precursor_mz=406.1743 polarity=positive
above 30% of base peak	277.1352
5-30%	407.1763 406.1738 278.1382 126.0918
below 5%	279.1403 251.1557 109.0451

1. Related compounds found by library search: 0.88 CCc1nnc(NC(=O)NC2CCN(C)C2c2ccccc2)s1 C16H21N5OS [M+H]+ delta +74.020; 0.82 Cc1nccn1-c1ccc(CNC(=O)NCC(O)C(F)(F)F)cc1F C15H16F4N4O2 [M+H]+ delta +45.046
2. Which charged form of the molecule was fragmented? [M+H]+
3. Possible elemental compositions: C10H28ClN9O4S (-0.8 ppm), C21H22F3N3O2 (+1.5 ppm), C19H27F3NO3P (-2.6 ppm); 117 CHNOPSFCl formulas within 10 ppm
4. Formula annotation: C21H22F3N3O2
5. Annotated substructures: amide; urea; benzene ring; piperidine; aryl fluoride
6. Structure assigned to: N-(3,4-difluorophenyl)-3-({[(4-fluorophenyl)methyl]carbamoyl}methyl)piperidine-1-carboxamide
7. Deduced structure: N(C(=O)N1CCCC(CC(=O)NCc2ccc(F)cc2)C1)c1ccc(F)c(F)c1
8. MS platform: Bruker timsTOF Pro 2
9. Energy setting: 20 eV
10. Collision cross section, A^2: 201.6
